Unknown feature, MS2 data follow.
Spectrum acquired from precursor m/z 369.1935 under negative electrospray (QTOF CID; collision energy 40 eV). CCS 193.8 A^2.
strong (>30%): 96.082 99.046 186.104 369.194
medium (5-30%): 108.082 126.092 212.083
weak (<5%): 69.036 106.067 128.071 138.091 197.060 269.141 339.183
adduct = [M-H]-
formula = C20H26N4O3
smiles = Cc1ccc(-n2nc(C)cc2NC(=O)N2CCOC3(CCCOC3)C2)cc1
